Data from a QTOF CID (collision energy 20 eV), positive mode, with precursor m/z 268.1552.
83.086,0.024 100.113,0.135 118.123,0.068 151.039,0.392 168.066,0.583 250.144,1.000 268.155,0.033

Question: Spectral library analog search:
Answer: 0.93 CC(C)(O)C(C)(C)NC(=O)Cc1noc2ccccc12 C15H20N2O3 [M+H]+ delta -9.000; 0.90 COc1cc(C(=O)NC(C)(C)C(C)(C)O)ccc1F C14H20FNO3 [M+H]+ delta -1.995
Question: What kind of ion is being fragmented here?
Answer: [M+H]+
Question: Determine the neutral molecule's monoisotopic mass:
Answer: 267.1471
Question: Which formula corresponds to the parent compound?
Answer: C14H21NO4
Question: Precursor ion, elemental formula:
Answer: C14H22NO4+
Question: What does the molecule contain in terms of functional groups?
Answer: amide, phenol, alcohol, methoxy, benzene ring
Question: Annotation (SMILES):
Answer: COc1ccc(C(=O)NC(C)(C)C(C)(C)O)c(O)c1
